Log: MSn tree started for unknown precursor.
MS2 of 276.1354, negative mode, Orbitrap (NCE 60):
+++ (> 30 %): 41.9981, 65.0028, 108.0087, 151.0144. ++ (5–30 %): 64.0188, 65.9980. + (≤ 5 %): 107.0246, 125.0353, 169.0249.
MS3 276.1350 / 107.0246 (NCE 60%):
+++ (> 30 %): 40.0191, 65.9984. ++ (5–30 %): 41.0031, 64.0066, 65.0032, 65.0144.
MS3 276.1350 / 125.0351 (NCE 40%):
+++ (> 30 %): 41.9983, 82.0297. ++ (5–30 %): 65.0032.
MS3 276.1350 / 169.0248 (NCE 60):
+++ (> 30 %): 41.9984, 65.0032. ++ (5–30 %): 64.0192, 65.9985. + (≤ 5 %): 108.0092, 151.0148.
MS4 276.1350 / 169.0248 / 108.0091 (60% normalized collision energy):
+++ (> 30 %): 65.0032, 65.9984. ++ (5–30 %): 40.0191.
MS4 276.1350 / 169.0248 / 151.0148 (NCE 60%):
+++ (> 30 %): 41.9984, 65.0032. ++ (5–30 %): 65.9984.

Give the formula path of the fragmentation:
C14H18N3O3-, minus C9H15NO2 gives C5H3N2O-
C14H18N3O3-, minus C9H13NO gives C5H5N2O2-
Adduct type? [M-H]-. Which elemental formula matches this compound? C14H19N3O3. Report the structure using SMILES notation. CC1(C)CC2CN(C(=O)Cc3cc(=O)[nH]c(=O)[nH]3)CC21.
